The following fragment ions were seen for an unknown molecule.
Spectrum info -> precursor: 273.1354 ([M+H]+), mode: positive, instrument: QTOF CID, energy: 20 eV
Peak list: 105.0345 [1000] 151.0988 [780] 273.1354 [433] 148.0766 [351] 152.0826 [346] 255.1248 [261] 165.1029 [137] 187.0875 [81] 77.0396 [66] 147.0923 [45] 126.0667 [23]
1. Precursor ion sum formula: C14H17N4O2+
2. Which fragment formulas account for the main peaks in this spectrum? 151.0988 C7H11N4+, 148.0766 C9H10NO+, 105.0345 C7H5O+
3. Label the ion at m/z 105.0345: C7H5O+
4. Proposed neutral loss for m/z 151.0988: C7H6O2
5. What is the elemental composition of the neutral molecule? C14H16N4O2
6. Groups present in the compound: amide; benzene ring; pyrazole
7. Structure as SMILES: O=C(Cn1cccn1)NCCNC(=O)c1ccccc1
